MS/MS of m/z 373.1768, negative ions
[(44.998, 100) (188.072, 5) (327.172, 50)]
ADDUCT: [M+HCOO]-
NEUTRAL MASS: 328.1787
FORMULA: C19H24N2O3
FRAGMENTS: 327.172 C19H23N2O3-; 188.072 C11H10NO2-; 44.998 CHO2-
SMILES: COC(=O)c1cn(CC(=O)NC2CCCCCC2)c2ccccc12
INSTRUMENT: Orbitrap ID-X
COLLISION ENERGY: NCE 20
